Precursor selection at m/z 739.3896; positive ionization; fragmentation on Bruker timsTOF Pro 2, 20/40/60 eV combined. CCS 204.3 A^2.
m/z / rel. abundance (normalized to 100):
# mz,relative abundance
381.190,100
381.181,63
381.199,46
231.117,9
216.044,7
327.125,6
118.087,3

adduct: [2M+Na]+
formula: C19H26N4O3
smiles: NC(=O)C1CCCN(c2ccc(C(=O)NC3CCCCNC3=O)cc2)C1
name: 1-{4-[(2-oxoazepan-3-yl)carbamoyl]phenyl}piperidine-3-carboxamide
